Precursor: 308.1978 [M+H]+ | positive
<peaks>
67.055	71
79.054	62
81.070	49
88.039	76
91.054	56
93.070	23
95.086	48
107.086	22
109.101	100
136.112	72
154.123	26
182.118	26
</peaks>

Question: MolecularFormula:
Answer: C16H25N3O3
Question: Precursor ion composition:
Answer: C16H26N3O3+
Question: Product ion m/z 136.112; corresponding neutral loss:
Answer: C7H12N2O3
Question: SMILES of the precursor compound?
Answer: CC(C)Cc1noc(CN2C(C(=O)O)CC3CCCCC32)n1
Question: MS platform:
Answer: Bruker timsTOF Pro 2
Question: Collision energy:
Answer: 60 eV
Question: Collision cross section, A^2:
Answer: 176.2
